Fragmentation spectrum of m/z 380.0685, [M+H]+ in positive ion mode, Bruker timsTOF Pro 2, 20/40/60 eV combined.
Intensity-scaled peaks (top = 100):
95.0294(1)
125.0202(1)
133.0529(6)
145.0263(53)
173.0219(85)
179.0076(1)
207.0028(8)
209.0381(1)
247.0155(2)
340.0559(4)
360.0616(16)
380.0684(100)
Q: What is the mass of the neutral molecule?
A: 379.0602
Q: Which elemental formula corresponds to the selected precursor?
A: C17H13F3N3O2S+
Q: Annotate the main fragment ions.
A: 360.0616 C17H12F2N3O2S+; 340.0559 C17H11FN3O2S+; 173.0219 C8H4F3O+; 145.0263 C7H4F3+
Q: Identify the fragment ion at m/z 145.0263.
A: C7H4F3+
Q: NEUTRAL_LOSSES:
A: FH (hydrogen fluoride) to 360.0616
Q: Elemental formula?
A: C17H12F3N3O2S
Q: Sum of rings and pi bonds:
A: 12
Q: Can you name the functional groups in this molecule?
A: amide; methoxy; benzene ring; trifluoromethyl
Q: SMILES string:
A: COc1ccc(-c2nsc(NC(=O)c3ccccc3C(F)(F)F)n2)cc1
